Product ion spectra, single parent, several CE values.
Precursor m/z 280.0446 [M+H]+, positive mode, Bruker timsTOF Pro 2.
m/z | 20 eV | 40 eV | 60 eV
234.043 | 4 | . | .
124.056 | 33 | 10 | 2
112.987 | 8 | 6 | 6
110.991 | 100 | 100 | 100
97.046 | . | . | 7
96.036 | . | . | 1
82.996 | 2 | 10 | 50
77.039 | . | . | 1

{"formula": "C13H10FNO3S", "smiles": "s1ccc(C(=O)NC(C(=O)O)c2ccccc2F)c1", "name": "2-(2-fluorophenyl)-2-[(thiophen-3-yl)formamido]acetic acid"}
